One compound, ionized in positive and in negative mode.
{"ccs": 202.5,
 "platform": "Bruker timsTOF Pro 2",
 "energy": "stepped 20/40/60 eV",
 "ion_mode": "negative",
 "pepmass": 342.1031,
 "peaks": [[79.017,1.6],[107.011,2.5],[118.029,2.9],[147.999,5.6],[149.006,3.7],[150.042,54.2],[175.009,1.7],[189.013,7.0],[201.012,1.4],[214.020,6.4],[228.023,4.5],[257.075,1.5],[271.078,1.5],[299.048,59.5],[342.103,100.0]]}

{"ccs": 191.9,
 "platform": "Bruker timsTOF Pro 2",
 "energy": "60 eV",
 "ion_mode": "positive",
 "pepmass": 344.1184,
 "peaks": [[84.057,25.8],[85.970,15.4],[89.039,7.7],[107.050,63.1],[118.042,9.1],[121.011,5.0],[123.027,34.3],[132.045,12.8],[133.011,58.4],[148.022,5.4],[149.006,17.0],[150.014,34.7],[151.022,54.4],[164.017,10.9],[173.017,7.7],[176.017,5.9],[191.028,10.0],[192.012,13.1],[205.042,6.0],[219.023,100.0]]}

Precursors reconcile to 343.1104 from 342.1031 as [M-H]-; 343.1111 from 344.1184 as [M+H]+.
Empirical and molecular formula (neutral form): C16H17N5O2S. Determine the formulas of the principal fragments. from the [M-H]- precursor, 299.048 C13H9N5O2S-, 189.013 C9H5N2OS-. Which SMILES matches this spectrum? c1(NC(=O)c2cnnn2C)nc(-c2ccc(OC(C)C)cc2)cs1.
